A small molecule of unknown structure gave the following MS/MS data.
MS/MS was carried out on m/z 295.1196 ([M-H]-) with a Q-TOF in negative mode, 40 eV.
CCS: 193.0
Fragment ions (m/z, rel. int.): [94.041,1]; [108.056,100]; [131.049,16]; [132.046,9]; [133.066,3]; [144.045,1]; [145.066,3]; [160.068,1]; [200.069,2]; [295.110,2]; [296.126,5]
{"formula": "C16H16N4O2", "smiles": "Cc1cccc2oc(C(=O)N3CCC(c4nnc[nH]4)C3)cc12"}
